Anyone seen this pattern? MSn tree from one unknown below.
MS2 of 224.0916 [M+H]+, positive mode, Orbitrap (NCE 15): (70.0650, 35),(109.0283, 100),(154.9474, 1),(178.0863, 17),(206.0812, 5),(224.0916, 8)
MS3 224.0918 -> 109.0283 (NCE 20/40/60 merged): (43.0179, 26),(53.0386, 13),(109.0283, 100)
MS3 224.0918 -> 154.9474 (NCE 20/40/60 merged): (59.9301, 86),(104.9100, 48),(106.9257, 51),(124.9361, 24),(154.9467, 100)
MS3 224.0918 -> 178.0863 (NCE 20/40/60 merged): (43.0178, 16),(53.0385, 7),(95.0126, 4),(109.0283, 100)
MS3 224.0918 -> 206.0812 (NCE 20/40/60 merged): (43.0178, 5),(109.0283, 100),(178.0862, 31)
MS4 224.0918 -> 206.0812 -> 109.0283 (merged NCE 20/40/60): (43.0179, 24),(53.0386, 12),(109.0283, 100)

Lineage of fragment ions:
C11H14NO4+ -(C5H9NO2)-> C6H5O2+
C11H14NO4+ -(CH2O2)-> C10H12NO2+
C11H14NO4+ -(H2O)-> C11H12NO3+ -(C5H7NO)-> C6H5O2+
formula	C11H13NO4
smiles	Cc1occc1C(=O)NC1(C(=O)O)CCC1
